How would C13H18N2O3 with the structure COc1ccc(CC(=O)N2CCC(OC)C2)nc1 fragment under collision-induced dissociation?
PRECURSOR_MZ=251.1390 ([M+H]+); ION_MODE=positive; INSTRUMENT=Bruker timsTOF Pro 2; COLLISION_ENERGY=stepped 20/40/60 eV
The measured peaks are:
    '70.030': 3 <C3H4NO+>
    '79.042': 3 <C5H5N+>
    '90.034': 9 <C6H4N+>
    '100.040': 18 <C4H6NO2+>
    '102.092': 7 <C5H12NO+>
    '118.029': 10 <C7H4NO+>
    '123.068': 4 <C7H9NO+>
    '128.071': 3 <C6H10NO2+>
    '135.032': 5 <C7H5NO2+>
    '150.056': 88 <C8H8NO2+>
    '251.140': 100 <C13H19N2O3+>
